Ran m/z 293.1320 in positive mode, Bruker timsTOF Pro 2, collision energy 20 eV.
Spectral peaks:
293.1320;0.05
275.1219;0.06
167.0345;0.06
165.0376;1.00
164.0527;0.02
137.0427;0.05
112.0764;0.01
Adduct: [M+H]+
Precursor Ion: C15H21N2O2S+
Fragments: 275.1219 C15H19N2OS+; 165.0376 C9H9OS+; 137.0427 C8H9S+
Neutral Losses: H2O (water) to 275.1219
Formula: C15H20N2O2S
Rdbe: 7
Smiles: C1CCC(NC(=O)c2cc(SC)ccc2C)C(=O)NC1
